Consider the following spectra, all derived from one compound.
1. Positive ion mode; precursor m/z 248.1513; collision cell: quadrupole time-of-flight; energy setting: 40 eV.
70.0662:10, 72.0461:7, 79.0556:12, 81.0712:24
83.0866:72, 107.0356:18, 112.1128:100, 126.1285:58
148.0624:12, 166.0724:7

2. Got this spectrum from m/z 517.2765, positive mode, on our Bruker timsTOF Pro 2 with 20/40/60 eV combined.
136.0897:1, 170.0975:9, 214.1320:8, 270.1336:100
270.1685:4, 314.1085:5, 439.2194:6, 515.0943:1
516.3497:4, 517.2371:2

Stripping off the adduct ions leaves 247.1440 from 248.1513 as [M+H]+, 247.1436 from 517.2765 as [2M+Na]+.
What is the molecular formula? C12H17N5O
Peak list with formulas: from the [2M+Na]+ precursor, 270.1336 C12H17N5NaO+
Any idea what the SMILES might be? CN(C(=O)Cn1cnc(C#N)n1)C1CCCCC1
Known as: 2-(3-cyano-1H-1,2,4-triazol-1-yl)-N-cyclohexyl-N-methylacetamide
